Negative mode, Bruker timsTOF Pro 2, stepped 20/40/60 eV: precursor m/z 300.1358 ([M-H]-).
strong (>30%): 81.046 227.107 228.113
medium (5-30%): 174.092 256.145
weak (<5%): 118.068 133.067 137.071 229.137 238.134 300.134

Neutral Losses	CO2 (carbon dioxide) to 256.145
Formula	C16H19N3O3
Name	5-{ethyl[(4-methylphenyl)methyl]carbamoyl}-1-methyl-1H-pyrazole-4-carboxylic acid
Smiles	CCN(Cc1ccc(C)cc1)C(=O)c1c(C(=O)O)cnn1C
